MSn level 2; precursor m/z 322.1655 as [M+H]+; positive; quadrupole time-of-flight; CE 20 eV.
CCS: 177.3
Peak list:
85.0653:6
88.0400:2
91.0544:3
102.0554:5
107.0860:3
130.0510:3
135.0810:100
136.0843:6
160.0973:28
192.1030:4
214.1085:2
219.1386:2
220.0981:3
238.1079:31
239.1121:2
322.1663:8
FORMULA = C17H23NO5
SMILES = Cc1cccc(OC(C)C(=O)N(CC(=O)O)C2CCOCC2)c1
